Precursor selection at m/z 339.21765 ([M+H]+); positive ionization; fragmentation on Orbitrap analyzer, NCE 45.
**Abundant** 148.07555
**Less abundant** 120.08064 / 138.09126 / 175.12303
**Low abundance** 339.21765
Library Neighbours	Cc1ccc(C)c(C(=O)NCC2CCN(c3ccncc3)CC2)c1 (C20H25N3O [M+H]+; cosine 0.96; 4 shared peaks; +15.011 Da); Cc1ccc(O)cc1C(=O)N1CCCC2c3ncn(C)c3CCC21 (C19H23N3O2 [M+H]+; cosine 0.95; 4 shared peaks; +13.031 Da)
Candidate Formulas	C20H34S2 (+0.5 ppm), C20H26N4O (-0.9 ppm), C13H23FN10 (+3.7 ppm); 12 CHNOPSFCl formulas within 5 ppm
Formula	C20H26N4O
Precursor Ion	C20H27N4O+
Smiles	CN(C)c1cccc(C(=O)NCC2CCN(c3ccccn3)CC2)c1
